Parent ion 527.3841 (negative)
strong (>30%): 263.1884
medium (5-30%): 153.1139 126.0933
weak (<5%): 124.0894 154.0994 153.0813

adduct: [2M-H]-
neutral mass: 264.1950
formula: C14H24N4O
fragments: 263.1884 C14H23N4O-; 153.1139 C7H13N4-; 126.0933 C7H12NO-
smiles: CC(C)(C)c1nc(CNC(=O)CCC2CCC2)n[nH]1
name: N-[(5-tert-butyl-1H-1,2,4-triazol-3-yl)methyl]-3-cyclobutylpropanamide
instrument: Bruker timsTOF Pro 2
collision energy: 20/40/60 eV combined
ccs: 248.2
